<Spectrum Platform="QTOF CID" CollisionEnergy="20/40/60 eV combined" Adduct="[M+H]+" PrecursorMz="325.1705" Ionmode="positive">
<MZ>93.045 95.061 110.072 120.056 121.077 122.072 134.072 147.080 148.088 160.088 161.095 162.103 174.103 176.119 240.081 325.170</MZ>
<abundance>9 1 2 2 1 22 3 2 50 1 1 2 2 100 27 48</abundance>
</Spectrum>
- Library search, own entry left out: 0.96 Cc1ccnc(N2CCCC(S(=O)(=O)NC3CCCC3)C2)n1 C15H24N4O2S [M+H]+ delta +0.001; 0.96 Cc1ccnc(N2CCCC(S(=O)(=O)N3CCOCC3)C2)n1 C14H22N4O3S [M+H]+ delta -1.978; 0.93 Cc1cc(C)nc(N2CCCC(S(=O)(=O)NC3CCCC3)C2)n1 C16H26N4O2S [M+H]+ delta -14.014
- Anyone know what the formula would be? C15H24N4O2S
- Major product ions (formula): 240.081 C10H14N3O2S+, 176.119 C10H14N3+, 148.088 C8H10N3+, 122.072 C6H8N3+, 93.045 C5H5N2+
- Inferred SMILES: Cc1cnc(N2CCCC(S(=O)(=O)NC3CCCC3)C2)nc1
